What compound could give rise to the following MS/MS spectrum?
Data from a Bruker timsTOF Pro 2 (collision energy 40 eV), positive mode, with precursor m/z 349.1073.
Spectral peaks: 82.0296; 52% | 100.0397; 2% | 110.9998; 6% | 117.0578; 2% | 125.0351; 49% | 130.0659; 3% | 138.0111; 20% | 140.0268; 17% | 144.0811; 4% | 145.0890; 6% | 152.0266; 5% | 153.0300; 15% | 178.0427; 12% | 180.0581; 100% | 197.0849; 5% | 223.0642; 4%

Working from [M+H]+: M = 349.1073 - 1.0073 = 348.1000 Da.
Entry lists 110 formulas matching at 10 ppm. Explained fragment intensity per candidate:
C14H16N6O3S -1.3 ppm, 100%
C11H14F2N6O5 +1.9 ppm, 100%
C16H17ClN4O3 +3.2 ppm, 100%
The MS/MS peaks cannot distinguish C16H17ClN4O3 from C14H16N6O3S. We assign C16H17ClN4O3 (+3.2 ppm error, RDBE 10).
What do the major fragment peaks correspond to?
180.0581 C10H11ClN+, loss of C6H7N3O3
178.0427 C10H9ClN+, loss of C6H9N3O3
153.0300 C6H5N2O3+, loss of C10H13ClN2
140.0268 C7H7ClN+, loss of C9H11N3O3
138.0111 C7H5ClN+, loss of C9H13N3O3
125.0351 C5H5N2O2+, loss of C11H13ClN2O
82.0296 C4H4NO+, loss of C12H14ClN3O2
Output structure O=C(Cn1ccc(=O)[nH]c1=O)NC1CCN(c2cccc(Cl)c2)C1, formula C16H17ClN4O3.
